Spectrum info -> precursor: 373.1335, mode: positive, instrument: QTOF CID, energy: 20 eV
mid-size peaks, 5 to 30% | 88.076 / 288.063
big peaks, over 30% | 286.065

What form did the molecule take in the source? [M+H]+
Formula: C18H20N4O3S
Candidate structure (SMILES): O=C(Nc1sc2c(c1C(=O)N1CCOCC1)CCCC2)c1cnccn1
